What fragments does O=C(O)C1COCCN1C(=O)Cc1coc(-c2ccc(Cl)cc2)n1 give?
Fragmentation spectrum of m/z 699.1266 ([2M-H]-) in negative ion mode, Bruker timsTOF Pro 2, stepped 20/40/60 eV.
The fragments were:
strong (>30%): 349.059 [C16H14ClN2O5-]
medium (5-30%): 130.051 [C5H8NO3-] 192.023 [C10H7ClNO-] 218.001 [C11H5ClNO2-] 305.069 [C15H14ClN2O3-]
